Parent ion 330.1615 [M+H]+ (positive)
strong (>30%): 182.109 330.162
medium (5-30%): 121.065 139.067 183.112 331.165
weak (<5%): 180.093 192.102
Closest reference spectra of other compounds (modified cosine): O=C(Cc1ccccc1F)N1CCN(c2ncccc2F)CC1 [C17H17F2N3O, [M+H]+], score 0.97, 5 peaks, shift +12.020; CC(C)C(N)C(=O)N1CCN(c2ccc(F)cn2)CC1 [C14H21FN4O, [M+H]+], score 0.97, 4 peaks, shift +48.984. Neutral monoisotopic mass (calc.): 329.1540. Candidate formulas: C12H28ClN3O3S (+0.7 ppm), C18H20FN3O2 (+0.8 ppm), C10H27N5O3S2 (-4.0 ppm), C16H25FNO3P (-4.2 ppm); 39 CHNOPSFCl formulas within 10 ppm. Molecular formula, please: C18H20FN3O2. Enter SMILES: COc1cccc(CC(=O)N2CCN(c3ncccc3F)CC2)c1. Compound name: 1-[4-(3-fluoropyridin-2-yl)piperazin-1-yl]-2-(3-methoxyphenyl)ethan-1-one. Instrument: Bruker timsTOF Pro 2. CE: 20 eV. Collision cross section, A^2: 165.7.
